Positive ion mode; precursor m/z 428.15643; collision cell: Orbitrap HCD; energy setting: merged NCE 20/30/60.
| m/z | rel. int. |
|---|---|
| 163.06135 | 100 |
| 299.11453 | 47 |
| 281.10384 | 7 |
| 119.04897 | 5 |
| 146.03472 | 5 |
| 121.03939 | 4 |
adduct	[M+H]+
neutral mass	427.1492
precursor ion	C20H22N5O6+
fragments	281.10384 C15H13N4O2+; 163.06135 C7H7N4O+; 146.03472 C7H4N3O+; 119.04897 C8H7O+
formula	C20H21N5O6
rdbe	13
smiles	Nc1nc(=O)c2c(CCc3ccc(C(=O)NC(CCC(=O)O)C(=O)O)cc3)c[nH]c2[nH]1
